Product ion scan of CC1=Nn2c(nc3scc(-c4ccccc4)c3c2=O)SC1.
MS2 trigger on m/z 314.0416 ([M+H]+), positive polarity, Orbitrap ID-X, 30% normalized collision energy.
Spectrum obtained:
214.0323: 100 | 243.9888: 6 | 273.0154: 23 | 314.0421: 17
